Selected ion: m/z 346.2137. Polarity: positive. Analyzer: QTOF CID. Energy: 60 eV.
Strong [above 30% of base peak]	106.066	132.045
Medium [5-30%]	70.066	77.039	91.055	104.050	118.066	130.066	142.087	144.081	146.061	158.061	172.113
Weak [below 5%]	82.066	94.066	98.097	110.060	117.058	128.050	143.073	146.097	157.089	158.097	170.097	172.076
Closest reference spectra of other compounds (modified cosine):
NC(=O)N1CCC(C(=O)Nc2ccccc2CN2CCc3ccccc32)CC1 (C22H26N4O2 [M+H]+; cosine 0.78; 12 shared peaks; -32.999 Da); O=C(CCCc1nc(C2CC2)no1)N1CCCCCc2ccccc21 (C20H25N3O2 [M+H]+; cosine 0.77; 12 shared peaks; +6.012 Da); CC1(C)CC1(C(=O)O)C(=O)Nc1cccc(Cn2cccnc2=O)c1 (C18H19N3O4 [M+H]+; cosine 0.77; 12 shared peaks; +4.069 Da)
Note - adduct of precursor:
[M+H]+
Possible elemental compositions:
C12H27N9OS (+1.4 ppm), C11H29ClFN7O2 (+2.6 ppm), C19H27N3O3 (+3.4 ppm), C16H31ClF3NO (+5.2 ppm), C13H28N7O2P (+6.4 ppm); 26 CHNOPSFCl formulas within 10 ppm
Based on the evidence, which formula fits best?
C19H27N3O3
Parent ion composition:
C19H28N3O3+
Are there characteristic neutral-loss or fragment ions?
91.055 = benzyl/tropylium, 77.039 = phenyl, 70.066 = pyrrolinium (proline/pyrrolidine immonium)
Give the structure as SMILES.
COC(=O)N1CCCC(C(=O)Nc2ccccc2CN2CCCC2)C1
